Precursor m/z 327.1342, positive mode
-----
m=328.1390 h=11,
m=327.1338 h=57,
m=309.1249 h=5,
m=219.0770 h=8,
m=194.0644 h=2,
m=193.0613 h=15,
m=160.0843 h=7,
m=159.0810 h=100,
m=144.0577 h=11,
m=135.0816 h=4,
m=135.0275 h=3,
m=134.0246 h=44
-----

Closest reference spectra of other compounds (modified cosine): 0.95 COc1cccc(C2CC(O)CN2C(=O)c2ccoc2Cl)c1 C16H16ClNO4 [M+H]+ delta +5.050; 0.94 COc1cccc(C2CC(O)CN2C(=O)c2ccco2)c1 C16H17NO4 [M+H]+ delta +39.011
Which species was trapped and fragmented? [M+H]+
Mass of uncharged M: 326.1267
Formulas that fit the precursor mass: C18H18N2O4 (+0.8 ppm), C11H15F5N6 (-2.8 ppm), C16H23O5P (-4.3 ppm), C16H23FN2S2 (-5.4 ppm), C13H24FO6P (-7.8 ppm); 56 CHNOPSFCl formulas within 10 ppm
Formula: C18H18N2O4
Compound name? 4-[4-hydroxy-2-(3-methoxyphenyl)pyrrolidine-1-carbonyl]-5-methylfuran-2-carbonitrile
Resolved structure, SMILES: c1c(OC)cccc1C1CC(O)CN1C(=O)c1cc(C#N)oc1C
Instrument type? Bruker timsTOF Pro 2
Collision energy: 20 eV
Collision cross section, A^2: 179.9
